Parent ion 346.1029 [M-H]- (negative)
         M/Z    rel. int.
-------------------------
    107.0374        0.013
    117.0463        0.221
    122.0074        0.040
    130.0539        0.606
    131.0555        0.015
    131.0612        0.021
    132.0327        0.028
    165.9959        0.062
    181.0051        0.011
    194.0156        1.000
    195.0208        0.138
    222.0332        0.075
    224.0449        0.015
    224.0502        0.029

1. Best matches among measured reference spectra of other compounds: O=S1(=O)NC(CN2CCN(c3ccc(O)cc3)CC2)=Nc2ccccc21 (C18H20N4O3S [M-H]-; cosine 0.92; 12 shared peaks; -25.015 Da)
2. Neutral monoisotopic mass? 347.1104
3. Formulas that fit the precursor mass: C17H18FN3O2S (-0.6 ppm), C12H27ClNO4PS (+4.3 ppm), C22H18ClNO (+7.2 ppm), C13H18FN3O7 (-7.8 ppm), C9H23ClFN7S2 (-7.8 ppm); 80 CHNOPSFCl formulas within 10 ppm
4. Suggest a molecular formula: C17H18FN3O2S
5. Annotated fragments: 222.0332 C9H8N3O2S-; 194.0156 C8H6N2O2S-; 165.9959 C7H4NO2S-; 130.0539 C8H6N2-; 117.0463 C7H5N2-
6. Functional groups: tertiary amine; sulfonamide; benzene ring; aryl fluoride
7. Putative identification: 3-({[2-(4-fluorophenyl)ethyl](methyl)amino}methyl)-2H-1lambda6,2,4-benzothiadiazine-1,1-dione
8. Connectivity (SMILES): CN(CCc1ccc(F)cc1)CC1=Nc2ccccc2S(=O)(=O)N1
9. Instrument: Bruker timsTOF Pro 2
10. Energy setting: 60 eV
11. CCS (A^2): 179.4
